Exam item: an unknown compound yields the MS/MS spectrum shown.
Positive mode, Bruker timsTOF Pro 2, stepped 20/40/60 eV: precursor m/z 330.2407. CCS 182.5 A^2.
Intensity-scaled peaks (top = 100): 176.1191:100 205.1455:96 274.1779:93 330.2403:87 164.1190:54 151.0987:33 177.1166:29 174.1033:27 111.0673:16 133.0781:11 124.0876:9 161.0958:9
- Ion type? [M+H]+
- Which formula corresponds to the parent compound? C17H27N7
- Molecular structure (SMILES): C(c1ncnn1C(C)(C)C)N1CCCC1c1ccc(N(C)C)nn1
